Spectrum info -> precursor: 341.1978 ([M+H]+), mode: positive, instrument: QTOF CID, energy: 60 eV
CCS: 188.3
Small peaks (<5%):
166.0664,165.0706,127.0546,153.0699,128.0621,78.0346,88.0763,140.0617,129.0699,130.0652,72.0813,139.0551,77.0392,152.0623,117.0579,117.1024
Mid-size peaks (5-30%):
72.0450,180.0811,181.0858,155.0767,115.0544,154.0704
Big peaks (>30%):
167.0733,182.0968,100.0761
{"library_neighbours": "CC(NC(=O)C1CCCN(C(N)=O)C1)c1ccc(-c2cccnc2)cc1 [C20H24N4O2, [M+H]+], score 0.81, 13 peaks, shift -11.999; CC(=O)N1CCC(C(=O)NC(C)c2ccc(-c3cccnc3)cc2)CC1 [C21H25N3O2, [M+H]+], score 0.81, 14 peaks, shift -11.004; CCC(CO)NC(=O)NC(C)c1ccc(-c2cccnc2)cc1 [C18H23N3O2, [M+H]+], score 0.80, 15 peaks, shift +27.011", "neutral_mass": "340.1899", "formula": "C19H24N4O2", "smiles": "CC(NC(=O)NCCC(=O)N(C)C)c1ccc(-c2cccnc2)cc1", "name": "N,N-dimethyl-3-[({1-[4-(pyridin-3-yl)phenyl]ethyl}carbamoyl)amino]propanamide"}
